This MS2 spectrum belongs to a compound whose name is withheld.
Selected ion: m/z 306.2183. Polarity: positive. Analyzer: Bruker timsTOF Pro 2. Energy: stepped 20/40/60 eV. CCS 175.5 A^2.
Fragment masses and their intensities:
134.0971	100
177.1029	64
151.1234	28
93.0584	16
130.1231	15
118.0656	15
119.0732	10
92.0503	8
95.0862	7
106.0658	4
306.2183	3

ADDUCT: [M+H]+
FORMULA: C17H27N3O2
SMILES: CC(C)C(NC(=O)NC1CCCCC1CO)c1ccccn1
NAME: 3-[2-(hydroxymethyl)cyclohexyl]-1-[2-methyl-1-(pyridin-2-yl)propyl]urea
